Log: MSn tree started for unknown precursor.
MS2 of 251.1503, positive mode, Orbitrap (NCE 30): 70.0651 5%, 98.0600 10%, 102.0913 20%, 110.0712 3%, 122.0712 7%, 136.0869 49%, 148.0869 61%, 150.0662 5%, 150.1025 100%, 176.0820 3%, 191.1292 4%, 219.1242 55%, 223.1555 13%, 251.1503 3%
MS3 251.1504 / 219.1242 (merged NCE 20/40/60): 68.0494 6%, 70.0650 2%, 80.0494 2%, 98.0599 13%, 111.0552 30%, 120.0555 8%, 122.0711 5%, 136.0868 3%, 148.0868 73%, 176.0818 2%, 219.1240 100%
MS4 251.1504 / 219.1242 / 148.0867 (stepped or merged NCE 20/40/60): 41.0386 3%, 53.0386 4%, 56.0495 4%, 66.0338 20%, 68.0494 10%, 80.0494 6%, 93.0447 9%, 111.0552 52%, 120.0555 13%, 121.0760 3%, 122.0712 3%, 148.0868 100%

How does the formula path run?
C12H19N4O2+, minus CH4O gives C11H15N4O+, minus C3H5NO gives C8H10N3+
adduct	[M+H]+
formula	C12H18N4O2
smiles	COCCN1CCN(c2nccc(C)n2)CC1=O
name	1-(2-methoxyethyl)-4-(4-methylpyrimidin-2-yl)piperazin-2-one
